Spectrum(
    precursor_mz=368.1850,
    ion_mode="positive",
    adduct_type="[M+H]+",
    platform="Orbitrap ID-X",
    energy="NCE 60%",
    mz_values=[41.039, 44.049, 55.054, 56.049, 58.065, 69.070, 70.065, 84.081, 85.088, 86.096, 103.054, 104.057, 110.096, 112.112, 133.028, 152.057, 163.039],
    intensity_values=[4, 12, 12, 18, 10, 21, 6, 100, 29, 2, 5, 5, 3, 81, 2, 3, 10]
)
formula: C22H25NO4
smiles: C1CCCCN1CCOc1ccc(C(=O)c2ccccc2C(=O)OC)cc1
name: Pitofenone
